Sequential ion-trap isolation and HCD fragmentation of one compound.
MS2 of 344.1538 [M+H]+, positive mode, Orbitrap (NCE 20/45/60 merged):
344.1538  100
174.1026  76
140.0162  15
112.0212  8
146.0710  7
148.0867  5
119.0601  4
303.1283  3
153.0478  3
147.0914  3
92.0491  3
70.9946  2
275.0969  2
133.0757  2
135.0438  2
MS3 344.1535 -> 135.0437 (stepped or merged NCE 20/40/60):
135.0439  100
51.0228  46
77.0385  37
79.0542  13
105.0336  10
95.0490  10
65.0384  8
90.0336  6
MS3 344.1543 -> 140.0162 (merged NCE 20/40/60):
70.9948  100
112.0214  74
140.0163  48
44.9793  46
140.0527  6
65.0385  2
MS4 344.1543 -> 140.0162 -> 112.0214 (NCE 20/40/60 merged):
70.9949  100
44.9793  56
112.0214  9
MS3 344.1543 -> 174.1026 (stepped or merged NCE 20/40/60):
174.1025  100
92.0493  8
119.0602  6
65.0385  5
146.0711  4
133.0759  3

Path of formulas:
C17H22N5OS+ -(C11H16N4)-> C6H6NOS+ -(CO)-> C5H6NS+
C17H22N5OS+ -(C7H10N2OS)-> C10H12N3+
FORMULA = C17H21N5OS
SMILES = Cc1nc(C)c(C(=O)N(C)C2CN(c3cc4c(nn3)CCC4)C2)s1
